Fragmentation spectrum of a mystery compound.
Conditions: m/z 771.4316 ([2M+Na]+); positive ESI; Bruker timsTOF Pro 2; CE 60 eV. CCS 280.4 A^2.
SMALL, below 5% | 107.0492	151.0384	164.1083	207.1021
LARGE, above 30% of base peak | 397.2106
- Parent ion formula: C42H60N4NaO8+
- Major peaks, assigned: 397.2106 C21H30N2NaO4+
- Propose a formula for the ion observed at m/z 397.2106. C21H30N2NaO4+
- Predicted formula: C21H30N2O4
- What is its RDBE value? 8
- Putative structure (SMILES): C(=O)(c1ccc(OCC(C)C)c(OC)c1)N1CCCN(C(=O)C2CC2)CC1
